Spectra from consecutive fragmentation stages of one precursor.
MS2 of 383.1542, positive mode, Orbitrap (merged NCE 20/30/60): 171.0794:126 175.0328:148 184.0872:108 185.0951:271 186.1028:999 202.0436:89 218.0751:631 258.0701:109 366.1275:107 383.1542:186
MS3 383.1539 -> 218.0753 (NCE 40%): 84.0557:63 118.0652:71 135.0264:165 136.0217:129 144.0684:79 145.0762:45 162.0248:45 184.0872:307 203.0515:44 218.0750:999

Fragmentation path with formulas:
C20H23N4O2S+ -(C9H11NO2)-> C11H12N3S+
1. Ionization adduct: [M+H]+
2. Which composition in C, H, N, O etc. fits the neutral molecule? C20H22N4O2S
3. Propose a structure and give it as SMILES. c1(OCc2nnc(SCC(N)=O)n2-c2ccccc2CC)ccccc1C
4. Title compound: A2ti-1
